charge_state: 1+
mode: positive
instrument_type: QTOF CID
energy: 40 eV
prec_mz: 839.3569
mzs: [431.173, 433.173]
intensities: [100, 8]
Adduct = [2M+Na]+
Neutral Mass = 408.1831
Formula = C19H28N4O4S
